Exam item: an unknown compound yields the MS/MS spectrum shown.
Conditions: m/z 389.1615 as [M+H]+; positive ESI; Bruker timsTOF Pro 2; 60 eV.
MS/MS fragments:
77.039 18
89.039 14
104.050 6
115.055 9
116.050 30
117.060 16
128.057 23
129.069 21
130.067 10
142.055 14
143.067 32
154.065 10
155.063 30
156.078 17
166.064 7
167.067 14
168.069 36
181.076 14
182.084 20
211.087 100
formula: C22H20N4O3
smiles: CC1Oc2ccc(NC(=O)c3cc(C4CC4)nn3-c3ccccc3)cc2NC1=O
name: 3-cyclopropyl-N-(2-methyl-3-oxo-3,4-dihydro-2H-1,4-benzoxazin-6-yl)-1-phenyl-1H-pyrazole-5-carboxamide
